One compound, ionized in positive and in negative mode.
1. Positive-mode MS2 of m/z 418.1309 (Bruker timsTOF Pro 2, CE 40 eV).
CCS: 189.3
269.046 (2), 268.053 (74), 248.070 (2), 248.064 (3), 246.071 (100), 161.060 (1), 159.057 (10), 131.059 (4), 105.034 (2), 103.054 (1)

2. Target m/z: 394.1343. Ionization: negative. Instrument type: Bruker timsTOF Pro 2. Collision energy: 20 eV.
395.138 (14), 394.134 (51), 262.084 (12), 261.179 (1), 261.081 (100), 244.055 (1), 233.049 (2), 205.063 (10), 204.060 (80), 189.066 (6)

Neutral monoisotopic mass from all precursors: 395.1417 from 418.1309 as [M+Na]+; 395.1416 from 394.1343 as [M-H]-.
FORMULA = C20H21N5O2S
FRAGMENTS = from the [M-H]- precursor, 261.081 C12H13N4OS-; 204.060 C10H10N3S-; 189.066 C10H9N2O2-
SMILES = CCn1c(SCC(=O)NC(=O)NCc2ccccc2)nnc1-c1ccccc1
